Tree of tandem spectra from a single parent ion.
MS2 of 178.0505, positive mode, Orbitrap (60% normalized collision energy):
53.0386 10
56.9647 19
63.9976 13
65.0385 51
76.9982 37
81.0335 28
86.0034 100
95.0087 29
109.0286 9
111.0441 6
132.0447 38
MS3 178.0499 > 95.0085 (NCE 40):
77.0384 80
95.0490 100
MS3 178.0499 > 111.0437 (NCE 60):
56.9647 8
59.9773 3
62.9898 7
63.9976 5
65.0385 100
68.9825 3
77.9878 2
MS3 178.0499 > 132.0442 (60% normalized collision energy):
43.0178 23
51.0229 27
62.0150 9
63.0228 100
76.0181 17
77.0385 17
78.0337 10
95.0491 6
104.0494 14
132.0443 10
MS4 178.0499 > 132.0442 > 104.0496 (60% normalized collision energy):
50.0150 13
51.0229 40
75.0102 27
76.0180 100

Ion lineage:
C9H8NO3+ -(CH2O2)-> C8H6NO+ -(CO)-> C7H6N+
ADDUCT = [M+H]+
FORMULA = C9H7NO3
SMILES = Cc1nc2cc(C(=O)O)ccc2o1
NAME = 2-Methylbenzo[d]oxazole-5-carboxylic acid
